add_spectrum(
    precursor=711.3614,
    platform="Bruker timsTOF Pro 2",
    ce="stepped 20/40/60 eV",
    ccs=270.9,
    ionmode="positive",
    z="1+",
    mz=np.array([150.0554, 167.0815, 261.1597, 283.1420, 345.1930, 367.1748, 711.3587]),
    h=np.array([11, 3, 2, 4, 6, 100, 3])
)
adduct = [2M+Na]+
formula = C18H24N4O3
precursor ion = C36H48N8NaO6+
fragments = 367.1748 C18H24N4NaO3+; 283.1420 C15H20N2NaO2+; 150.0554 C8H8NO2+
smiles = CCOc1ncccc1C(=O)NC1(c2noc(C)n2)CCCCCC1
